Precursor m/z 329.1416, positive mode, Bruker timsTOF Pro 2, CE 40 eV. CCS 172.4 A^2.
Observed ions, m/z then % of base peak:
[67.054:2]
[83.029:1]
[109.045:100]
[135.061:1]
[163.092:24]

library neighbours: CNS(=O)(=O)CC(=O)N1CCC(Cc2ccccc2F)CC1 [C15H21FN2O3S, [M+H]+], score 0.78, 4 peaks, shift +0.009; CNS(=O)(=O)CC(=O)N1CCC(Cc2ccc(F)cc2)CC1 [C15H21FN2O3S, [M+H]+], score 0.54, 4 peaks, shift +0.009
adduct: [M+H]+
candidate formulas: C17H17FN4O2 (+2.3 ppm), C18H26Cl2O (-5.3 ppm), C13H23ClF2N2O3 (-6.7 ppm), C12H15F3N8 (-8.7 ppm), C19H20O5 (+9.9 ppm); 52 CHNOPSFCl formulas within 10 ppm
formula: C17H17FN4O2
fragments: 163.092 C11H12F+, 109.045 C7H6F+
smiles: Cc1nc(Cc2noc(C3(c4ccc(F)cc4)CCCC3)n2)no1
